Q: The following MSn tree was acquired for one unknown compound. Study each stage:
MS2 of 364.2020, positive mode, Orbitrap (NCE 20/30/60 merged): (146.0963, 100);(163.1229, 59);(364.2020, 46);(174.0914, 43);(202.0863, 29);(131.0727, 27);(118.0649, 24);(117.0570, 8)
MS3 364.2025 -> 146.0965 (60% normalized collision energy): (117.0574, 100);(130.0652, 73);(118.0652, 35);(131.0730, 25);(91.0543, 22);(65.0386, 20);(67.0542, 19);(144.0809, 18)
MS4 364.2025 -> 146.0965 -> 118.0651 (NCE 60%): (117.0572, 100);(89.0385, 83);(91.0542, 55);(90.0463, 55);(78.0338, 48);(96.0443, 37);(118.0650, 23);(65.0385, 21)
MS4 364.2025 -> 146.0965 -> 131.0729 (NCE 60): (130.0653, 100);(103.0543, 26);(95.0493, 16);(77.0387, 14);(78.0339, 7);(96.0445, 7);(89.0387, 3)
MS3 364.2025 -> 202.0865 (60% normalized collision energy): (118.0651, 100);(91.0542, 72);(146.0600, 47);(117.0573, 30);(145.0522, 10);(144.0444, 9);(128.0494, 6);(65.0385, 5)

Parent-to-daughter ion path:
C22H26N3O2+ -(C12H14N2O2)-> C10H12N+ -(C2H4)-> C8H8N+
C22H26N3O2+ -(C12H14N2O2)-> C10H12N+ -(CH3)-> C9H9N+
C22H26N3O2+ -(C10H14N2)-> C12H12NO2+
Ion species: [M+H]+. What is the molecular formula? C22H25N3O2. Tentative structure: CCOc1cccc2[nH]cc(CC(=O)NCC3(c4ccccn4)CCC3)c12.
